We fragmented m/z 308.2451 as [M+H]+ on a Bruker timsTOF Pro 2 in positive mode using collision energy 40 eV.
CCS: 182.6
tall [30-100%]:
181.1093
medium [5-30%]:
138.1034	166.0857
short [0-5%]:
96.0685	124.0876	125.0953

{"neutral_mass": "307.2372", "formula": "C16H29N5O", "fragments": "181.1093 C8H13N4O+; 166.0857 C7H10N4O+; 138.1034 C7H12N3+; 125.0953 C8H13O+; 124.0876 C6H10N3+", "rdbe": "5", "smiles": "CN(C)c1ncc(CNC(=O)N(C)C2CCCCCC2)n1C"}
